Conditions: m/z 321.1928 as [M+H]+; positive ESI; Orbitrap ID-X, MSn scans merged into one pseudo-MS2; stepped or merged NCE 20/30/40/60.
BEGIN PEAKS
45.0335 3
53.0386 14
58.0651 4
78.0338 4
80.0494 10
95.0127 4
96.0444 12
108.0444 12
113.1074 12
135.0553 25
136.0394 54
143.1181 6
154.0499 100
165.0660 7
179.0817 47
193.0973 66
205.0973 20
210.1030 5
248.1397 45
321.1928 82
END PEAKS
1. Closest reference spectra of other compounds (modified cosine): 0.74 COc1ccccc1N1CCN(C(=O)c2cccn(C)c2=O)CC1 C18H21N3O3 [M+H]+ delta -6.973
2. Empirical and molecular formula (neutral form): C16H24N4O3
3. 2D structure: CCNC(=O)CN1CCCN(C(=O)c2cccn(C)c2=O)CC1
4. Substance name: N-ethyl-2-[4-(1-methyl-2-oxo-1,2-dihydropyridine-3-carbonyl)-1,4-diazepan-1-yl]acetamide
